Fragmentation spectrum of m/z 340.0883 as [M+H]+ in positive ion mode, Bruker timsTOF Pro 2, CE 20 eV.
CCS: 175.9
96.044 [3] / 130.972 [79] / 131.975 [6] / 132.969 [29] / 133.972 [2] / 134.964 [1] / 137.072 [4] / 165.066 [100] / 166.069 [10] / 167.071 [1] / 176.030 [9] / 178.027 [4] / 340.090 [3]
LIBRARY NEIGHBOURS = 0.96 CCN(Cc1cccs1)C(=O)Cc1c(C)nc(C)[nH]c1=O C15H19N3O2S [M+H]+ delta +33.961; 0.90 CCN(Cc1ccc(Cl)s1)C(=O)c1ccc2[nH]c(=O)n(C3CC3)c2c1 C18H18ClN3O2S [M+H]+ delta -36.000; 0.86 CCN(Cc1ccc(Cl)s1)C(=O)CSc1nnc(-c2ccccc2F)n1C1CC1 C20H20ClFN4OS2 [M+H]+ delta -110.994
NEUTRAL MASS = 339.0808
FORMULA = C15H18ClN3O2S
PRECURSOR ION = C15H19ClN3O2S+
GROUPS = amide; thiophene; pyrimidine; aryl chloride
SMILES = CCN(Cc1ccc(Cl)s1)C(=O)Cc1c(C)nc(C)[nH]c1=O
NAME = N-[(5-chlorothiophen-2-yl)methyl]-2-(2,4-dimethyl-6-oxo-1,6-dihydropyrimidin-5-yl)-N-ethylacetamide
